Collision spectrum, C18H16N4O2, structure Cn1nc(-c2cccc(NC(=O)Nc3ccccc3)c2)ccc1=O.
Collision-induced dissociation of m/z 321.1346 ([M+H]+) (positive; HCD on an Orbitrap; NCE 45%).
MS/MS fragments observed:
dominant, over 30%: m/z 228.0768 [C12H10N3O2+]
intermediate, 5 to 30%: m/z 94.0650 [C6H8N+]; 202.0974 [C11H12N3O+]
